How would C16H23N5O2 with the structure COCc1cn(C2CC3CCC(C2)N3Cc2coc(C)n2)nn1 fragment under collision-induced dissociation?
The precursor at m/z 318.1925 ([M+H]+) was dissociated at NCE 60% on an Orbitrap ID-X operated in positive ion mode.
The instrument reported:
41.038[3]
68.049[100]
96.044[65]
110.096[20]
114.054[2]
205.133[9]
